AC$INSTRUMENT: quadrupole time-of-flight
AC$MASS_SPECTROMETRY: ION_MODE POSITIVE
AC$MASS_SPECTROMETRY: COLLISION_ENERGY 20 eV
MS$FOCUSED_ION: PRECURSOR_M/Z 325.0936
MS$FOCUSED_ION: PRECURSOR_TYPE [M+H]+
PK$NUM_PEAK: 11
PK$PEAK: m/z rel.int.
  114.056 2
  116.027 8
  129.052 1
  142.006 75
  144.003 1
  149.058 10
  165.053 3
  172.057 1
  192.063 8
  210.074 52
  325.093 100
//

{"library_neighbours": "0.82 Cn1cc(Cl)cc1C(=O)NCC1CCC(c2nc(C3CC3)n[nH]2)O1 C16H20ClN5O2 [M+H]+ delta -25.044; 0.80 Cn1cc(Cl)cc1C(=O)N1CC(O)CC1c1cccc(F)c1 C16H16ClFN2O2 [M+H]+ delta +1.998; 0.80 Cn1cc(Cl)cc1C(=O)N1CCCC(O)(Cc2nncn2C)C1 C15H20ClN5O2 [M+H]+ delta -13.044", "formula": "C13H16ClF3N2O2", "precursor_ion": "C13H17ClF3N2O2+", "name": "1-[1-(4-chloro-1-methyl-1H-pyrrole-2-carbonyl)piperidin-2-yl]-2,2,2-trifluoroethan-1-ol", "smiles": "Cn1cc(Cl)cc1C(=O)N1CCCCC1C(O)C(F)(F)F"}
